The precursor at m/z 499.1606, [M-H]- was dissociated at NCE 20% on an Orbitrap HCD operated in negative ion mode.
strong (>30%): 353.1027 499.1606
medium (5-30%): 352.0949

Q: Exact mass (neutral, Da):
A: 500.1682
Q: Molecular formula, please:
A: C26H28O10
Q: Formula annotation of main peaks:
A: 353.1027 C20H17O6-; 352.0949 C20H16O6-
Q: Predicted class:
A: Flavonoids
Q: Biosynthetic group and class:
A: Shikimates and Phenylpropanoids / Flavonoids
Q: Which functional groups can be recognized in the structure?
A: phenol; alcohol; glycoside; benzene ring; prenyl
Q: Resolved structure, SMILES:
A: CC(C)=CCc1c(O)cc(O)c2c(=O)c(OC3OC(C)C(O)C(O)C3O)c(-c3ccc(O)cc3)oc12
Q: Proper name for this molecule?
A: Baohuoside II
Q: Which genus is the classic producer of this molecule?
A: Epimedium
